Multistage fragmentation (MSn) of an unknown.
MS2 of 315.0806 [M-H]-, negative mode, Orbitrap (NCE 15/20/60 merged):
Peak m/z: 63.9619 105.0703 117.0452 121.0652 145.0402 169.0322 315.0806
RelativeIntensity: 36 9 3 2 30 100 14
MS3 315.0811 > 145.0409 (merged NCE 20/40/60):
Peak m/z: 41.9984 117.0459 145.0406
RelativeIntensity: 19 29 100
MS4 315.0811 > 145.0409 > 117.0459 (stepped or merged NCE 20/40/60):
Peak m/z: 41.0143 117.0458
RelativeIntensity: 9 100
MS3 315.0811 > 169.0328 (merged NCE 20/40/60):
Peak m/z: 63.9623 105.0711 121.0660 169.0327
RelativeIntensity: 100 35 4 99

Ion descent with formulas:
C16H15N2O3S- -(C8H10O2S)-> C8H5N2O- -(CO)-> C7H5N2-
C16H15N2O3S- -(C8H6N2O)-> C8H9O2S-
FORMULA: C16H16N2O3S
SMILES: Cc1ccc(S(=O)(=O)N2CC(=O)Nc3ccccc32)cc1C
